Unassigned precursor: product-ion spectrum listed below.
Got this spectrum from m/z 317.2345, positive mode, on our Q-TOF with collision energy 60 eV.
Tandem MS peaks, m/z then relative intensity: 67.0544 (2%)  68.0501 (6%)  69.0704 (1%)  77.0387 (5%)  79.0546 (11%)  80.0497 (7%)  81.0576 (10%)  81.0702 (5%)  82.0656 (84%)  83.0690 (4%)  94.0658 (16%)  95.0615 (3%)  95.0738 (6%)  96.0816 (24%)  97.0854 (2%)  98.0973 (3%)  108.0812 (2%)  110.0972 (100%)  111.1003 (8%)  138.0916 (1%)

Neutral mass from [M+H]+: 317.2345 - 1.0073 = 316.2272 Da.
Filtering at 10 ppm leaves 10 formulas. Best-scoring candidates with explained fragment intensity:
C15H29FN4O2 -0.7 ppm, 94%
C18H28N4O +2.9 ppm, 96%
C11H25FN10 +7.8 ppm, 96%
Fragments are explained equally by C18H28N4O and C11H25FN10; identified formula C18H28N4O (+2.9 ppm, RDBE 7).
Here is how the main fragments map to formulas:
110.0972 C7H12N+, loss of C11H17N3O
96.0816 C6H10N+, loss of C12H19N3O
94.0658 C6H8N+, loss of C12H21N3O
82.0656 C5H8N+, loss of C13H21N3O
79.0546 C6H7+, loss of C12H22N4O
Likely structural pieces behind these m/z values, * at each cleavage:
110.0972 *CC1CCCCN1C*
82.0656 *C1CCCCN1*
The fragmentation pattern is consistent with Cc1cnn(CC2CCCCN2Cc2ncc(C(C)(C)C)o2)c1, formula C18H28N4O.
Caveat: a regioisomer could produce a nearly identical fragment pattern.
